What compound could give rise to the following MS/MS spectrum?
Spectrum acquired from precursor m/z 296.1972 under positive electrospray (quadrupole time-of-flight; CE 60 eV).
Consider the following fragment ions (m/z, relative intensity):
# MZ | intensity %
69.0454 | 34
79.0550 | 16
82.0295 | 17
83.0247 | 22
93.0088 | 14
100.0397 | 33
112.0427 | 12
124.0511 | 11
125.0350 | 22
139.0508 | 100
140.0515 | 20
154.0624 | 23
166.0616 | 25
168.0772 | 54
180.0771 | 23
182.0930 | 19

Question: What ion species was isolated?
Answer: [M+H]+
Question: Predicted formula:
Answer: C15H25N3O3
Question: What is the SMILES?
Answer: c1(N2CCCCC(CCOC)C2)nc(OC)cc(OC)n1
Question: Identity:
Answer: 1-(4,6-dimethoxypyrimidin-2-yl)-3-(2-methoxyethyl)azepane
